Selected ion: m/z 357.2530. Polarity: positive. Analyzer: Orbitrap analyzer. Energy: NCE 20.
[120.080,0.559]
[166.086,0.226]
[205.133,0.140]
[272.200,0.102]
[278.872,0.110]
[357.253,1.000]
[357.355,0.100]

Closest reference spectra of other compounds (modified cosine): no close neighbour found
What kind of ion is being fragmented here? [M+H-H2O]+
Determine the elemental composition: C22H34N2O3
In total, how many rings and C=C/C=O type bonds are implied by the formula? 7
Which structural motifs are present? amide; alcohol; benzene ring
SMILES: CC(CO)NC(=O)C(Cc1ccccc1)NC(=O)C1CCC(C(C)C)CC1
